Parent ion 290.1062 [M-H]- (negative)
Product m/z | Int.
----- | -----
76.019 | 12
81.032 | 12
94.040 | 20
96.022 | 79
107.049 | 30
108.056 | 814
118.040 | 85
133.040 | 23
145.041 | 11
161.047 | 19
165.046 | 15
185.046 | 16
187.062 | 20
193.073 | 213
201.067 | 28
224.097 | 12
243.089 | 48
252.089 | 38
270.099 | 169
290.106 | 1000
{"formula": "C13H14FN5O2", "fragments": "270.099 C13H12N5O2-; 243.089 C12H11N4O2-; 193.073 C8H9N4O2-; 118.040 C6H4N3-; 108.056 C5H6N3-", "neutral_losses": "FH (hydrogen fluoride) to 270.099", "smiles": "O=C(NCC1CCC(c2ncn[nH]2)O1)c1ncccc1F", "name": "3-fluoro-N-{[(2R,5S)-5-(1H-1,2,4-triazol-5-yl)oxolan-2-yl]methyl}pyridine-2-carboxamide", "instrument": "Bruker timsTOF Pro 2", "collision_energy": "stepped 20/40/60 eV", "ccs": "183.4"}
